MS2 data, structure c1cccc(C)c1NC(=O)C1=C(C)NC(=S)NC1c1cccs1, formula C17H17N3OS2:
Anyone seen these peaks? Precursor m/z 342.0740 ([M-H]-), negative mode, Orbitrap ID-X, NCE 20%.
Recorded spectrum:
57.975 999
134.006 26
175.033 787
209.020 231
234.999 22
258.070 283
283.090 108
308.085 331
342.073 178
